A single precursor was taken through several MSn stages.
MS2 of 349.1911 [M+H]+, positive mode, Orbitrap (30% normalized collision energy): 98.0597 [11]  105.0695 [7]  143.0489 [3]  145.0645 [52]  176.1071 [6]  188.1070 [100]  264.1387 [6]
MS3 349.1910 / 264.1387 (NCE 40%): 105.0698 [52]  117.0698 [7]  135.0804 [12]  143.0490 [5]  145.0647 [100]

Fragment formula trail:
C22H25N2O2+, minus C4H7NO gives C18H18NO+
Which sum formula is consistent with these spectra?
C22H24N2O2
What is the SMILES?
O=C(NCc1ccc(CN2CCCC2=O)cc1)c1cccc2c1CCC2
